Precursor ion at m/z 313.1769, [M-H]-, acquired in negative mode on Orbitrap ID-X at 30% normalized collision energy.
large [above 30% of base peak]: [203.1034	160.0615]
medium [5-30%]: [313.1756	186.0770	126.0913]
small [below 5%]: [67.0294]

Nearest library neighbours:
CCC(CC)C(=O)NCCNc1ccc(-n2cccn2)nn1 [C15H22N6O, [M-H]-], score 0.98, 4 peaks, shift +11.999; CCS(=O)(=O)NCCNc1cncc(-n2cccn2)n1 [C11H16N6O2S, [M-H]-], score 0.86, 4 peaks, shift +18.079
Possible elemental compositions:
C11H22F4N6 (-0.1 ppm), C16H30N2S2 (-2.8 ppm), C9H27N6O4P (+3.3 ppm), C16H22N6O (-4.2 ppm); 11 CHNOPSFCl formulas within 5 ppm
Formula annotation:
C16H22N6O
Elemental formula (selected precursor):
C16H21N6O-
Major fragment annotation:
203.1034 C9H11N6-, 160.0615 C7H6N5-, 126.0913 C7H12NO-
Assigned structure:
O=C(NCCNc1ccc(-n2cccn2)nn1)C1CCCCC1
Common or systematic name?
N-(2-((6-(1H-pyrazol-1-yl)pyridazin-3-yl)amino)ethyl)cyclohexanecarboxamide
